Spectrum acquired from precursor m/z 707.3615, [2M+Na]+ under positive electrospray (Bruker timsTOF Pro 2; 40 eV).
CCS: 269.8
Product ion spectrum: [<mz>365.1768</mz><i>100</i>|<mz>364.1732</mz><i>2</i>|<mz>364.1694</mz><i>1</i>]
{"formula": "C19H23FN4O"}
